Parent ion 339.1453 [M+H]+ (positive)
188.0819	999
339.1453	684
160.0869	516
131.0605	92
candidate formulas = C18H18N4O3 (+0.4 ppm), C10H20ClFN8O2 (-0.5 ppm), C18H26O2S2 (+1.8 ppm), C11H24ClN6O2P (-2.0 ppm), C17H22O7 (+4.3 ppm); 28 CHNOPSFCl formulas within 5 ppm
formula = C18H18N4O3
smiles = COC(=O)c1ccccc1NC(=O)CNCn1cnc2ccccc21
instrument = Orbitrap ID-X
collision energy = NCE 15%
